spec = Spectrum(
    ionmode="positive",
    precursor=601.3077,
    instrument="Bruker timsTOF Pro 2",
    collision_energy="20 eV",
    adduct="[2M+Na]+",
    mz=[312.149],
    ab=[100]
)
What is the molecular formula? C16H20FN3O.
